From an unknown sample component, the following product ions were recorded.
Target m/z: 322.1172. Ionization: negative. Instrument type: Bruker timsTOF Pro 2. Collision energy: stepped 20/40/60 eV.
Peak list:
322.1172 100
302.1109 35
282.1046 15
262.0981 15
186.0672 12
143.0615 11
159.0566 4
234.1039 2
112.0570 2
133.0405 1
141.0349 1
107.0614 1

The [M-H]- assignment implies a neutral mass of 322.1172 + 1.0073 = 323.1245 Da.
Within 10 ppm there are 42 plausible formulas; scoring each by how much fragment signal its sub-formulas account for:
C16H16F3N3O -0.2 ppm, 68%
C8H18ClF4N7 -1.1 ppm, 54%
C11H22FN5OS2 -1.6 ppm, 53%
Record: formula C16H16F3N3O; mass accuracy -0.2 ppm; RDBE 9; chosen by fragment support.
Can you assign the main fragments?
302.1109 C16H14F2N3O-, loss of hydrogen fluoride (FH)
282.1046 C16H13FN3O-, loss of F2H2
262.0981 C16H12N3O-, loss of F3H3
186.0672 C10H8N3O-, loss of C6H7F3
159.0566 C9H7N2O-, loss of C7H8F3N
143.0615 C9H7N2-, loss of C7H8F3NO
Verdict: FC(F)(F)C1CCCN(C(=O)c2cc(-c3ccccc3)[nH]n2)C1 (formula C16H16F3N3O).
